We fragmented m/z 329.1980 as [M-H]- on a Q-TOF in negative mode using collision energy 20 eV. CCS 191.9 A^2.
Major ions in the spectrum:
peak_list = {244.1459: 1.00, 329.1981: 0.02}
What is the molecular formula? C18H26N4O2. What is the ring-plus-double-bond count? 8. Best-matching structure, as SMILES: c1n[nH]c2cc(CN3CCCCC3COC(=O)NC(C)C)ccc12. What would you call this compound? {1-[(1H-indazol-6-yl)methyl]piperidin-2-yl}methyl N-(propan-2-yl)carbamate.
